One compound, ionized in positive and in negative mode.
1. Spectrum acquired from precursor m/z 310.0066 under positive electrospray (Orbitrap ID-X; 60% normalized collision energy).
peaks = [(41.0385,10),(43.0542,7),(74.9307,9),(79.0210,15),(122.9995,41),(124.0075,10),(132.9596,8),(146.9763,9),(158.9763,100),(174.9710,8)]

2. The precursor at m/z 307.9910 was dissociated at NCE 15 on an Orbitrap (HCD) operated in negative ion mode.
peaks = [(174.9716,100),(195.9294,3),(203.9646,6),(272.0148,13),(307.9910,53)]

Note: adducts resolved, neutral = 308.9993 from 310.0066 as [M+H]+, 308.9983 from 307.9910 as [M-H]-.
Question: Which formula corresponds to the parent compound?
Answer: C11H13Cl2NO3S
Question: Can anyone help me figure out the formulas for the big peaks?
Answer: from the [M-H]- precursor, 272.0148 C11H11ClNO3S-
Question: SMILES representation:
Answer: Cc1ccc(Cl)c(S(=O)(=O)NC(=O)C(C)C)c1Cl
